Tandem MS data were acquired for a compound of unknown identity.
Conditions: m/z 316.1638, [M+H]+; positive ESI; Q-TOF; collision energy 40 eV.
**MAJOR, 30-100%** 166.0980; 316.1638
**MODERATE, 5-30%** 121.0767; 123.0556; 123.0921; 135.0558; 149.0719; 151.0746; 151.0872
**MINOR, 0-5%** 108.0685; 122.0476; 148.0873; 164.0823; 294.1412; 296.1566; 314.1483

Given [M+H]+, one obtains M = 316.1638 - 1.0073 = 315.1565 Da.
We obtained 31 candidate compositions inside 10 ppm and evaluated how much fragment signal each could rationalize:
C15H20F3N3O +2.1 ppm, 98%
C13H17N9O +2.9 ppm, 96%
C12H21N5O5 +7.2 ppm, 96%
Equal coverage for C15H20F3N3O and C13H17N9O in the MS/MS; the formula we report is C15H20F3N3O (+2.1 ppm, RDBE 6).
Assign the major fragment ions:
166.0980 C8H12N3O+, loss of C7H9F3
151.0872 C8H11N2O+, loss of C7H10F3N
151.0746 C7H10F3+, loss of C8H11N3O
149.0719 C8H9N2O+, loss of C7H12F3N
135.0558 C7H7N2O+, loss of C8H14F3N
123.0921 C7H11N2+, loss of C8H10F3NO
123.0556 C6H7N2O+, loss of C9H14F3N
Proposed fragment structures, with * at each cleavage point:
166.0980 *NC(=O)c1ccc(N(C)C)nc1
151.0872 *C(=O)c1ccc(N(C)C)nc1
151.0746 *C1CCCCC1C(F)(F)F
149.0719 *C(=O)c1ccc(N(C)C)nc1
Taken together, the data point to 6-(dimethylamino)-N-[2-(trifluoromethyl)cyclohexyl]pyridine-3-carboxamide (C15H20F3N3O; CN(C)c1ccc(C(=O)NC2CCCCC2C(F)(F)F)cn1).
